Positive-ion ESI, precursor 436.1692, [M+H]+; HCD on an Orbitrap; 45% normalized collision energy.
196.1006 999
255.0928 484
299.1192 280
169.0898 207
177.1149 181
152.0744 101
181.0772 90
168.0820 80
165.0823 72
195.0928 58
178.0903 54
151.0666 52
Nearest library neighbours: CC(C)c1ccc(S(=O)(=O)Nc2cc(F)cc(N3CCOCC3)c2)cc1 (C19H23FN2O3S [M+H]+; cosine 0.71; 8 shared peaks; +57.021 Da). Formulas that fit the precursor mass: C21H26FN3O4S (-2.0 ppm), C15H25N5O10 (+4.1 ppm), C25H26NO4P (+4.5 ppm); 92 CHNOPSFCl formulas within 5 ppm. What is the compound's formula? C21H26FN3O4S. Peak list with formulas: 195.0928 C10H12FN2O+, 181.0772 C9H10FN2O+, 177.1149 C11H15NO+, 168.0820 C9H11FNO+, 165.0823 C9H10FN2+. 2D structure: CCN(CC)C(=O)c1ccc(S(=O)(=O)Nc2cc(F)cc(N3CCOCC3)c2)cc1.
